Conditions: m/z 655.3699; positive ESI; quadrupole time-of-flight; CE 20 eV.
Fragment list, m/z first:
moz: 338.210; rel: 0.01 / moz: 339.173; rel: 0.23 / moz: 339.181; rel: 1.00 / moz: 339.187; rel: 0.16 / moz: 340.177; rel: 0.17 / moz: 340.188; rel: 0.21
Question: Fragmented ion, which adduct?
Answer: [2M+Na]+
Question: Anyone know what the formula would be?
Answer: C17H24N4O2
Question: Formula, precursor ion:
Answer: C34H48N8NaO4+
Question: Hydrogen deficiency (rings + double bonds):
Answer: 8
